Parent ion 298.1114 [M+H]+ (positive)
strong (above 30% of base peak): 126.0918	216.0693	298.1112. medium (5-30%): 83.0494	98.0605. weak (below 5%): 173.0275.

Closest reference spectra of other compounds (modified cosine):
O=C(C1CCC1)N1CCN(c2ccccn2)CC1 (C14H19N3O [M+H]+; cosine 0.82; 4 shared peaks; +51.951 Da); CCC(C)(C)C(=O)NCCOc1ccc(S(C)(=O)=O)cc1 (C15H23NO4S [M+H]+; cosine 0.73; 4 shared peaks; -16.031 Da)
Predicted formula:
C14H19NO4S
MS2 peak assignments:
216.0693 C9H14NO3S+, 126.0918 C7H12NO+, 83.0494 C5H7O+
Putative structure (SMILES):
CS(=O)(=O)c1ccc(OCCNC(=O)C2CCC2)cc1
Which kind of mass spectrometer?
Bruker timsTOF Pro 2
Which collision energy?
20 eV
Collision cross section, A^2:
169.2
